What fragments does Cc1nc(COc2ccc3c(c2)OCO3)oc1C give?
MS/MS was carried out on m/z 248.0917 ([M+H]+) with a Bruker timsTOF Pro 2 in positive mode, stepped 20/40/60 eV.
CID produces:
mz,intensity
109.0289,39
110.0604,999
111.0683,409
139.0396,61
248.0925,58
